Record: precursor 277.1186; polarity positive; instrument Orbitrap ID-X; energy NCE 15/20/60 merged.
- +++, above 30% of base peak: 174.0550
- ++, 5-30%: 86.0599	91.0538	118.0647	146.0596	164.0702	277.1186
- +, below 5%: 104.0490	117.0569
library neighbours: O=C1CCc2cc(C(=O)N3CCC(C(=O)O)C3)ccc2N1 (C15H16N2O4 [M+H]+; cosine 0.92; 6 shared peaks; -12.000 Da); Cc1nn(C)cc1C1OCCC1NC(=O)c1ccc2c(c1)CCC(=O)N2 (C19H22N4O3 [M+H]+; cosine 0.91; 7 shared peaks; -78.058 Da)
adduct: [M+H]+
neutral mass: 276.1110
formula: C14H16N2O4
fragments: 174.0550 C10H8NO2+, 146.0596 C9H8NO+, 118.0647 C8H8N+, 117.0569 C8H7N+, 104.0490 C7H6N+, 91.0538 C7H7+, 86.0599 C4H8NO+
diagnostic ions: 91.0538 = benzyl/tropylium
smiles: O=C(O)CCCNC(=O)c1ccc2c(c1)CCC(=O)N2
